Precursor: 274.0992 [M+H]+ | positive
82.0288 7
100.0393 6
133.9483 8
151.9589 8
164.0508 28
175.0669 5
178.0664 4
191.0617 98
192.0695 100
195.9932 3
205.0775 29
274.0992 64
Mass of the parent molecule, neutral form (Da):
273.0914
Candidate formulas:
C6H14ClF2N7O (+1.0 ppm), C8H18Cl2FN5 (-1.5 ppm), C14H12FN3O2 (+2.1 ppm), C11H16ClF4N (+4.3 ppm); 13 CHNOPSFCl formulas within 5 ppm
Which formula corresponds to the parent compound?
C14H12FN3O2
Product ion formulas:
205.0775 C11H10FN2O+; 192.0695 C10H9FN2O+; 191.0617 C10H8FN2O+; 164.0508 C9H7FNO+; 82.0288 C4H4NO+
Degree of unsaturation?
10
Molecular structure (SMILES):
Cn1nccc1-c1ccc(F)cc1OCc1ccon1
Which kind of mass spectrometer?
Orbitrap ID-X
Collision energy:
NCE 30
